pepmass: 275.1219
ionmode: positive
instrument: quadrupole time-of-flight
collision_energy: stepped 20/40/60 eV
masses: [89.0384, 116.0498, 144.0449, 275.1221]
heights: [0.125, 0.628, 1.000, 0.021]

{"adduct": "[M+H]+", "neutral_mass": "274.1140", "formula": "C15H18N2OS", "precursor_ion": "C15H19N2OS+", "groups": "amide, thioether, benzene ring, indole", "smiles": "c1c(C(=O)N2CCSC(C)(C)C2)ccc2[nH]ccc12"}
